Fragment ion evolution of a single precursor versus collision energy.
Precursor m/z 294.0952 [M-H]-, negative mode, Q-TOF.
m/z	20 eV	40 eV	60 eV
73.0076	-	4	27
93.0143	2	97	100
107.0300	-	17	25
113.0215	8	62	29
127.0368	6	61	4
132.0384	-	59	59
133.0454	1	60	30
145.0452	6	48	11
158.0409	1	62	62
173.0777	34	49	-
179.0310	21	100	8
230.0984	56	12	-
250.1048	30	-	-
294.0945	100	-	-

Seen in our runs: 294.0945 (C15H14F2NO3-) tops the low-energy scan, 93.0143 (C6H2F-) tops the high-energy scan.
{"formula": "C15H15F2NO3", "smiles": "O=C(O)CN(C(=O)C1CC1c1cc(F)ccc1F)C1CC1", "name": "2-{N-cyclopropyl-1-[2-(2,5-difluorophenyl)cyclopropyl]formamido}acetic acid"}
